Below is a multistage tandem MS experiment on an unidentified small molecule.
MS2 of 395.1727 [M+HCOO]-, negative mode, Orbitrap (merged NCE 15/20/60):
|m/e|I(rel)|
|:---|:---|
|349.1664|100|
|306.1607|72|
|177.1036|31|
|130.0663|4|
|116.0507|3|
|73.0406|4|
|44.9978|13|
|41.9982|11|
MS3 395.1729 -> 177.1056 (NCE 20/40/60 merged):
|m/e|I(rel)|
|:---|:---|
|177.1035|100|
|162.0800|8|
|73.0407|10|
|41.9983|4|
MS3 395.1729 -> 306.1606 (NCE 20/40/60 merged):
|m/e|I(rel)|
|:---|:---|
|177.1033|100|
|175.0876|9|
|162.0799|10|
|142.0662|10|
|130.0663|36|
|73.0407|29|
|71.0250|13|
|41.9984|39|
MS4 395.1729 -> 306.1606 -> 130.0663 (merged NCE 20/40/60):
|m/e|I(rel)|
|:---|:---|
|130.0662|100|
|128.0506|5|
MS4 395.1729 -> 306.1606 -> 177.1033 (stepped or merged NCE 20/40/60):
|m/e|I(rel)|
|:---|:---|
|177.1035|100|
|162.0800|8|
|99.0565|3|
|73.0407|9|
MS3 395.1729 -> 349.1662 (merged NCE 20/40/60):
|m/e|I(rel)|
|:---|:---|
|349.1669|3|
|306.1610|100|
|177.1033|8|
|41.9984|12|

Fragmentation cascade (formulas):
C21H23N4O4- -(C2H3NO3)-> C19H20N3O- -(C10H12N2O)-> C9H8N-
C21H23N4O4- -(C2H3NO3)-> C19H20N3O- -(C9H7N)-> C10H13N2O-
C21H23N4O4- -(CH2O2)-> C20H21N4O2-
Formula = C20H22N4O2
Smiles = CC(NC(=O)C(Cc1c[nH]c2ccccc12)NC(N)=O)c1ccccc1
